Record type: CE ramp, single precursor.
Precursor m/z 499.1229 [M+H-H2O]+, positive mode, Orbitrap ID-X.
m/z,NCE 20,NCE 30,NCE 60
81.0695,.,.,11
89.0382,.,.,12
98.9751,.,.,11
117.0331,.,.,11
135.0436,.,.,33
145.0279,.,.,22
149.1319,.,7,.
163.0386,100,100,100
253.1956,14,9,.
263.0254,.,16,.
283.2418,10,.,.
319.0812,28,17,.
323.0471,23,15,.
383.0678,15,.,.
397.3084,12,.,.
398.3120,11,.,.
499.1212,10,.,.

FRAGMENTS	319.0812 C16H15O7+, 163.0386 C9H7O3+, 145.0279 C9H5O2+, 135.0436 C8H7O2+, 117.0331 C8H5O+, 89.0382 C7H5+
FORMULA	C25H24O12
NP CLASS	Shikimates and Phenylpropanoids / Phenylpropanoids (C6-C3) / Cinnamic acids and derivatives
SMILES	O=C(C=Cc1ccc(O)c(O)c1)OC1C(O)CC(OC(=O)C=Cc2ccc(O)c(O)c2)(C(=O)O)CC1O
NAME	1,4-Dicaffeoylquinic acid
